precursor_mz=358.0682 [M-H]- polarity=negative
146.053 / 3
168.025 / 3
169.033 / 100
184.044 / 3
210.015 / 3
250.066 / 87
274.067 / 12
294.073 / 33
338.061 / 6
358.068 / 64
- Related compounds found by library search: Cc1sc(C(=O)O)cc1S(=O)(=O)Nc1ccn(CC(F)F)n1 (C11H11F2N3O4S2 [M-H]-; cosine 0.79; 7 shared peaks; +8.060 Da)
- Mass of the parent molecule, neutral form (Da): 359.0751
- Formulas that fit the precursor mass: C14H15F2N3O4S (+1.0 ppm), C12H20F2NO5PS (-3.6 ppm), C15H16F2NO5P (+5.7 ppm), C12H12F3N7OS (-6.0 ppm), C9H13F4N7O2S (-9.1 ppm); 118 CHNOPSFCl formulas within 10 ppm
- Predicted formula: C14H15F2N3O4S
- Which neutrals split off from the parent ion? FH (hydrogen fluoride) to 338.061
- Inferred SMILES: CCc1ccc(S(=O)(=O)Nc2ccn(CC(F)F)n2)cc1C(=O)O
- Identified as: 5-{[1-(2,2-difluoroethyl)-1H-pyrazol-3-yl]sulfamoyl}-2-ethylbenzoic acid
- MS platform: Bruker timsTOF Pro 2
- Collision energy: 20 eV
- Collision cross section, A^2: 170.0
